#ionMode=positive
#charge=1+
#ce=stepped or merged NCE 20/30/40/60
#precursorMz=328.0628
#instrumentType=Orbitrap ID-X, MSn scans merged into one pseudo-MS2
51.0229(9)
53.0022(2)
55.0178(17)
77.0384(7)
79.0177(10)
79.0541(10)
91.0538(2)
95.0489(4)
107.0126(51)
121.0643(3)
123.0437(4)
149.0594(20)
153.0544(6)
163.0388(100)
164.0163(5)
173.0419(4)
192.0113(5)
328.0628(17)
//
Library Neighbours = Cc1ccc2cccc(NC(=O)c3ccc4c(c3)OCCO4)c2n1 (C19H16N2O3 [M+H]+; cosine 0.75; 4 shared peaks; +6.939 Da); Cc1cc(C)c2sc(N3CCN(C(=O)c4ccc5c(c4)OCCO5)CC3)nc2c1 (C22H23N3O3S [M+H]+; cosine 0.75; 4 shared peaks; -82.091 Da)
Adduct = [M+H]+
Formula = C17H13NO4S
Precursor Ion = C17H14NO4S+
Fragments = 163.0388 C9H7O3+, 149.0594 C9H9O2+, 107.0126 C6H3O2+, 79.0541 C6H7+, 79.0177 C5H3O+
Smiles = O=C(CSc1nc2ccccc2o1)c1ccc2c(c1)OCCO2
